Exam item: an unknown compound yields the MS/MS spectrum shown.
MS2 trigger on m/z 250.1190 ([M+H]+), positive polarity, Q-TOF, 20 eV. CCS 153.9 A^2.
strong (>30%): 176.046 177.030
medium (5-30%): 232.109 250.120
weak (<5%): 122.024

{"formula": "C12H15N3O3", "smiles": "Cc1oc2nc[nH]c(=O)c2c1C(=O)NCC(C)C", "name": "6-methyl-N-(2-methylpropyl)-4-oxo-3H,4H-furo[2,3-d]pyrimidine-5-carboxamide"}
